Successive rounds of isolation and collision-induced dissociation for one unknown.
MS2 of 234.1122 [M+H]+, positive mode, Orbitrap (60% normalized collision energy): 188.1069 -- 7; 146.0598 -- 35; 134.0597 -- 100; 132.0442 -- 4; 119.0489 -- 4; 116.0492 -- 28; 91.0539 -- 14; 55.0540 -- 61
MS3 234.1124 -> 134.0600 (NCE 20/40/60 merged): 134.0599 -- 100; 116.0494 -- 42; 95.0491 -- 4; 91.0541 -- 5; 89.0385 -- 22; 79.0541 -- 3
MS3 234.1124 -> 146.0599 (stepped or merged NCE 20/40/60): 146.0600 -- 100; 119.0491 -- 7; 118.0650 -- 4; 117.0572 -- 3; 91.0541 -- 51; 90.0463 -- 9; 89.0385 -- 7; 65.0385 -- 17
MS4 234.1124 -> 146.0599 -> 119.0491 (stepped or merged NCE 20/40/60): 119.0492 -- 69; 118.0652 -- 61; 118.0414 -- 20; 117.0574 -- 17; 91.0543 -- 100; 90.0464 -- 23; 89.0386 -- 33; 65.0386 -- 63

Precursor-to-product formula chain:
C13H16NO3+ -(C5H8O2)-> C8H8NO+
C13H16NO3+ -(C4H8O2)-> C9H8NO+ -(CHN)-> C8H7O+
Based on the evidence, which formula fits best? C13H15NO3. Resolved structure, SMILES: CC(C)C(C(=O)O)N1Cc2ccccc2C1=O. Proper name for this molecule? (2R)-3-methyl-2-(1-oxo-2,3-dihydro-1H-isoindol-2-yl)butanoic acid.
